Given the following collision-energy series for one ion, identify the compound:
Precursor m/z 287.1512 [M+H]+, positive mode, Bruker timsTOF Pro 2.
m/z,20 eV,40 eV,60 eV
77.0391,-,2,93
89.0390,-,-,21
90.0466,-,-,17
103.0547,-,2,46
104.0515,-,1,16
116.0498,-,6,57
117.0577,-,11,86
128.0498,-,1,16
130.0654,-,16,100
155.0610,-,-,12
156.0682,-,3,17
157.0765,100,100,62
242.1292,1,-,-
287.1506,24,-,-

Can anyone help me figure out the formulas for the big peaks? 157.0765 C10H9N2+; 156.0682 C10H8N2+; 155.0610 C10H7N2+; 128.0498 C9H6N+; 77.0391 C6H5+. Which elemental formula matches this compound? C15H18N4O2. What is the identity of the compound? 4-[(1-phenyl-1H-pyrazol-3-yl)methyl]morpholine-2-carboxamide. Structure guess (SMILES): NC(=O)C1CN(Cc2ccn(-c3ccccc3)n2)CCO1.
